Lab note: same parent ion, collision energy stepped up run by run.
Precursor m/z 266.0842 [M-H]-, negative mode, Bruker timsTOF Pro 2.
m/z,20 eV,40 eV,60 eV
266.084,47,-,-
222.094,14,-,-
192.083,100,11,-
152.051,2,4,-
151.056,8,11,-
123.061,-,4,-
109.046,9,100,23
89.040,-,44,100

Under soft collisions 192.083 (C11H11FNO-) leads; under hard collisions 89.040 (C7H5-) leads.
1. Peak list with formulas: 222.094 C12H13FNO2-; 192.083 C11H11FNO-; 109.046 C7H6F-; 89.040 C7H5-
2. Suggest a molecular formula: C13H14FNO4
3. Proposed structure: Cc1c(F)cccc1C(=O)NC1(C(=O)O)CCOC1
4. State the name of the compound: 3-(3-fluoro-2-methylbenzamido)oxolane-3-carboxylic acid
